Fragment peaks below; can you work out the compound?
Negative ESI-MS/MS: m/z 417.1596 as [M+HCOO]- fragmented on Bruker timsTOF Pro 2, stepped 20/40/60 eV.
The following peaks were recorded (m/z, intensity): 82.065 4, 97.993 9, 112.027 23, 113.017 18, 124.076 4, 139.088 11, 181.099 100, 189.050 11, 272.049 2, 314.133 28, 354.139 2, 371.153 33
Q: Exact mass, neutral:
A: 372.1620
Q: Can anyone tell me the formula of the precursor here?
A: C20H25N4O4S-
Q: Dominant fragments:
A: 371.153 C19H23N4O2S-, 314.133 C17H20N3OS-, 181.099 C9H13N2O2-
Q: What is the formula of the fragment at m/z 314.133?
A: C17H20N3OS-
Q: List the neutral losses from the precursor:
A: CH2O2 (formic acid from the adduct) to 371.153
Q: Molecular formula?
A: C19H24N4O2S
Q: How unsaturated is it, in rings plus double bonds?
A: 10
Q: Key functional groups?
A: amide, thioether, benzene ring, imidazole
Q: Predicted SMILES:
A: C(C(=C)CC)N(CC(=O)NC)C(=O)c1cccc(-n2ccnc2SC)c1
